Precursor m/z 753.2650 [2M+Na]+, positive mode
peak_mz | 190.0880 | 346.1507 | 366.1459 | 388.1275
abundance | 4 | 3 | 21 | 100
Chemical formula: C20H19N3O4. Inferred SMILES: COc1ccccc1-c1noc(C2OCC(=O)N(C)C2c2ccccc2)n1. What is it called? 6-[3-(2-methoxyphenyl)-1,2,4-oxadiazol-5-yl]-4-methyl-5-phenylmorpholin-3-one. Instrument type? Bruker timsTOF Pro 2. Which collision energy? 20/40/60 eV combined. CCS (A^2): 259.3.
